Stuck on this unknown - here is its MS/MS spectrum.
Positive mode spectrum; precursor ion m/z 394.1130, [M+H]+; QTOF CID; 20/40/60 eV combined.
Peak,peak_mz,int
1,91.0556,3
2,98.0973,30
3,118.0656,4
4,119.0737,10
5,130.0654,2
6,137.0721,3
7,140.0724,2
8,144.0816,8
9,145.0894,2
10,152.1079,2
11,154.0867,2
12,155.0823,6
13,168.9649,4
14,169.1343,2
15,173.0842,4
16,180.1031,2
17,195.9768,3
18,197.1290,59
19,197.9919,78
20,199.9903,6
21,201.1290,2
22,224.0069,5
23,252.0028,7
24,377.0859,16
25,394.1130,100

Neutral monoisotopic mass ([M+H]+): 394.1130 - 1.0073 = 393.1057 Da
Elemental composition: C18H24BrN3O2, +1.4 ppm, RDBE 8.
Fragment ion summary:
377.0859 C18H22BrN2O2+, loss of ammonia (H3N)
197.9919 C8H9BrN+, loss of C10H16N2O2
197.1290 C10H17N2O2+, loss of C8H8BrN
119.0737 C8H9N+, loss of C10H16BrN2O2
98.0973 C6H12N+, loss of C12H13BrN2O2
Structural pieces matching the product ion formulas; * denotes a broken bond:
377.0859 *C1CCN(C(=O)C2CC(=O)N(c3ccc(Br)c(C)c3)C2)C(C)C1
197.9919 *CN(*)c1ccc(Br)c(C)c1
197.1290 *C(=O)CC(*)C(=O)N1CCC(N)CC1C
Match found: C18H24BrN3O2 / Cc1cc(N2CC(C(=O)N3CCC(N)CC3C)CC2=O)ccc1Br
